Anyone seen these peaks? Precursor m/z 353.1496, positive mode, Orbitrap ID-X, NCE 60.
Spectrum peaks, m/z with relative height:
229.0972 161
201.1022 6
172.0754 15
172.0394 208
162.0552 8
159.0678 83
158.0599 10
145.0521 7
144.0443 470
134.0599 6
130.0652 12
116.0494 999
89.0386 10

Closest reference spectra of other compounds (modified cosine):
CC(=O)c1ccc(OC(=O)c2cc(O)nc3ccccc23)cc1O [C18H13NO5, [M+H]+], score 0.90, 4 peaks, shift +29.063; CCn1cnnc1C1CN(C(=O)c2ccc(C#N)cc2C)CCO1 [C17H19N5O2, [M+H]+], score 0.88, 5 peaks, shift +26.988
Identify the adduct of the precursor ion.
[M+H]+
Molecular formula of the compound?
C20H20N2O4
Substructure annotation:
amide; methoxy; benzene ring; pyridine
What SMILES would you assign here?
O(C)c1ccccc1OCCN(C)C(=O)c1cc(=O)[nH]c2ccccc12
